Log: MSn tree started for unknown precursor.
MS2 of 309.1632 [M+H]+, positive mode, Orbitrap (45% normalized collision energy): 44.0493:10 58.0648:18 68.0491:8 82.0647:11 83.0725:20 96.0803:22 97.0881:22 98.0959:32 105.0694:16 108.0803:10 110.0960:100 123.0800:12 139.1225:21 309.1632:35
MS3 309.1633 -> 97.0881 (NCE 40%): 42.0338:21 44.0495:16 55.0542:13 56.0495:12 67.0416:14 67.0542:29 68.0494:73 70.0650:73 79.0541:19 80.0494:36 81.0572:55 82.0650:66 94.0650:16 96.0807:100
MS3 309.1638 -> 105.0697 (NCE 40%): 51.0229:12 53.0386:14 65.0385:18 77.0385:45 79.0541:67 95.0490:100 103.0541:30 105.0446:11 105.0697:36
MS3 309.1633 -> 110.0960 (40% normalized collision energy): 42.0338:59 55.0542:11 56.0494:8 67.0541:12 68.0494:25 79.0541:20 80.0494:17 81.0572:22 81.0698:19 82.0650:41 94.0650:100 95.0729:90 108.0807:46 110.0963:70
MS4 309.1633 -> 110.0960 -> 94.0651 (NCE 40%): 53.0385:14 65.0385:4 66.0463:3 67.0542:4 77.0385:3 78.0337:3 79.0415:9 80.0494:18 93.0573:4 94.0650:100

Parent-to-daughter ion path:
C16H25N2O2S+ -(C10H14NO2S)-> C6H11N+
C16H25N2O2S+ -(C8H16N2O2S)-> C8H9+
C16H25N2O2S+ -(C9H13NO2S)-> C7H12N+ -(CH4)-> C6H8N+
Give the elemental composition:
C16H24N2O2S
What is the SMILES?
CN1CCC2CN(S(=O)(=O)c3ccc(C)cc3C)CC2C1
